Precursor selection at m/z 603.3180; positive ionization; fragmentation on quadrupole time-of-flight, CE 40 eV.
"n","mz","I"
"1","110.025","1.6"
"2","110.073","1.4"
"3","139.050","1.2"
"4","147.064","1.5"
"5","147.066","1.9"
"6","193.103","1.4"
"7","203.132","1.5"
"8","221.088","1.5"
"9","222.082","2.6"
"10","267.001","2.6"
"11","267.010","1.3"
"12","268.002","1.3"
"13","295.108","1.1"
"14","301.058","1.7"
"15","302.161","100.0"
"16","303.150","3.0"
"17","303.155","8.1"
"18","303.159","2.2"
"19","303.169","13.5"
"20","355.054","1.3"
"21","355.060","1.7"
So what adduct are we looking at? [2M+H]+
Formula: C15H19N5O2
Fragment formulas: 302.161 C15H20N5O2+
Structure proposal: Cc1ccc(NC2CCN(C(=O)c3cc(C)no3)CC2)nn1
